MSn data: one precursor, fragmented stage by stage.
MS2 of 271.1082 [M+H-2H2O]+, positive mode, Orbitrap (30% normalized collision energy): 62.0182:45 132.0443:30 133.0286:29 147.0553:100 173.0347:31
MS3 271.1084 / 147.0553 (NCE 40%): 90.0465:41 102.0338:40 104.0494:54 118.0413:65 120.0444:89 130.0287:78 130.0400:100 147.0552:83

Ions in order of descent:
C15H15N2O3+, minus C7H8O2 gives C8H7N2O+
- Empirical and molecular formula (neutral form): C15H18N2O5
- Predicted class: Benzenoids > Benzene and substituted derivatives > Benzoic acids and derivatives
- Can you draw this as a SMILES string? O=C(O)CCCCCC(=O)NN=Cc1ccccc1C(=O)O
- Any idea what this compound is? IDE1
